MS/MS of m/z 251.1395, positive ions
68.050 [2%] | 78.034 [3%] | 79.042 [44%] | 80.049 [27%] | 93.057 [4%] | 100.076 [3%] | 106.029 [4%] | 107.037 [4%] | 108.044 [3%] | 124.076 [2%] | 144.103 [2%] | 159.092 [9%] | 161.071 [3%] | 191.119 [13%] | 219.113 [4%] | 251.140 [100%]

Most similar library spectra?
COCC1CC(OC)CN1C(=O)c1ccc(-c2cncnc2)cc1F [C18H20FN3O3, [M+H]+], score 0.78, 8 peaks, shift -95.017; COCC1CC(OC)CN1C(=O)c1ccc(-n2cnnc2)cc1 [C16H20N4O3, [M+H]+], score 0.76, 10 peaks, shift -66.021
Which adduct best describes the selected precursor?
[M+H]+
Composition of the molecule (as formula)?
C13H18N2O3
Annotated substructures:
amide, methoxy, pyridine, pyrrolidine
Known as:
4-[(2S,4S)-4-methoxy-2-(methoxymethyl)pyrrolidine-1-carbonyl]pyridine
Proposed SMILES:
N1(C(=O)c2ccncc2)CC(OC)CC1COC
Which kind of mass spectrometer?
Bruker timsTOF Pro 2
Which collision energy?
stepped 20/40/60 eV
CCS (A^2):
159.0
